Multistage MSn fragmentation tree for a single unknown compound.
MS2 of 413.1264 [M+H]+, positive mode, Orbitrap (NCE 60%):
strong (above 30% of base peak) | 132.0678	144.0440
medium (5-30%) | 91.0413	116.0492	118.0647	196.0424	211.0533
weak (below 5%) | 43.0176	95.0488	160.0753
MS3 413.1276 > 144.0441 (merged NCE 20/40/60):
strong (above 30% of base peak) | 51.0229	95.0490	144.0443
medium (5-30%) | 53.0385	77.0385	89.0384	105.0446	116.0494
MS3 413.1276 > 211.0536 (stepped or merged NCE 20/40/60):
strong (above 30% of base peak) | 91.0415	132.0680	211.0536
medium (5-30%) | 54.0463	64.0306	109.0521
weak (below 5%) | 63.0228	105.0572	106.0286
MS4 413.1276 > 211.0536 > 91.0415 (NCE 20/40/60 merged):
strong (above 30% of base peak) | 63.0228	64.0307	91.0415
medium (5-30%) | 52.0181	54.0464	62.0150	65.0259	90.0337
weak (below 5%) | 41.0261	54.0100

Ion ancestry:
C20H21N4O4S+ -(C11H15N3O3S)-> C9H6NO+
C20H21N4O4S+ -(C11H10N2O2)-> C9H11N2O2S+ -(C3H6NO2S)-> C6H5N+
1. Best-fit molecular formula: C20H20N4O4S
2. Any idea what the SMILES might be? CC(=NNC(=O)c1c(-c2ccccc2)noc1C)c1ccc(NS(C)(=O)=O)cc1
